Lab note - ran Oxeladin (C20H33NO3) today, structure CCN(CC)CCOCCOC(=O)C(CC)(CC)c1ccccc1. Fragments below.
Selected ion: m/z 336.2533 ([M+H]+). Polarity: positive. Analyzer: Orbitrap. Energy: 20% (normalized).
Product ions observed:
strong (>30%): 100.112 [C6H14N+] 336.253 [C20H34NO3+]
weak (<5%): 105.069 147.117 [C11H15+] 219.137 [C14H19O2+]
